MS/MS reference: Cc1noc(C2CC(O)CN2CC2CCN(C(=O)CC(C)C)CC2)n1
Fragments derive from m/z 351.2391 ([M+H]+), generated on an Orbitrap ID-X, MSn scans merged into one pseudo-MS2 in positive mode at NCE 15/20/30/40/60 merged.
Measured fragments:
41.0386 3
44.0495 4
57.0698 29
80.0494 4
81.0572 4
85.0648 5
96.0807 50
98.0963 94
165.1387 100
180.1385 5
249.1963 70
267.2070 41
